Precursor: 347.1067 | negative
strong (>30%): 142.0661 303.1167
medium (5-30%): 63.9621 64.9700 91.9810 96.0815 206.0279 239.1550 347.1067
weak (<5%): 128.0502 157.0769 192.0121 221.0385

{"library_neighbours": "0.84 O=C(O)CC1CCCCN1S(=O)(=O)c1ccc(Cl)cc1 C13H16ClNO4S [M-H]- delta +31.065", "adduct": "[M-H]-", "candidate_formulas": "C17H20N2O4S (-1.2 ppm), C9H22ClFN6O3S (-2.0 ppm), C11H23Cl2FN4O3 (+2.4 ppm), C17H18ClFN4O (-3.9 ppm); 48 CHNOPSFCl formulas within 5 ppm", "formula": "C17H20N2O4S", "precursor_ion": "C17H19N2O4S-", "fragments": "303.1167 C16H19N2O2S-, 142.0661 C10H8N-, 64.9700 HO2S-", "neutral_losses": "CO2 (carbon dioxide) to 303.1167", "name": "2-ethyl-1-[(7-methylquinolin-8-yl)sulfonyl]pyrrolidine-3-carboxylic acid", "smiles": "CCC1C(C(=O)O)CCN1S(=O)(=O)c1c(C)ccc2cccnc12", "instrument": "Orbitrap ID-X, MSn scans merged into one pseudo-MS2", "collision_energy": "stepped or merged NCE 20/30/40/60"}
